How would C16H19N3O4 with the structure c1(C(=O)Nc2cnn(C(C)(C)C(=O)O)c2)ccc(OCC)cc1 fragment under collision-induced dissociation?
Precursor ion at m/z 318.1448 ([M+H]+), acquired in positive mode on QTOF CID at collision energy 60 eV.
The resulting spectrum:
# LARGE
93.0338 [C6H5O+] 121.0288 [C7H5O2+]
# MEDIUM
65.0387 [C5H5+] 132.0446 [C8H6NO+] 149.0601 [C9H9O2+]
CCS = 184.2
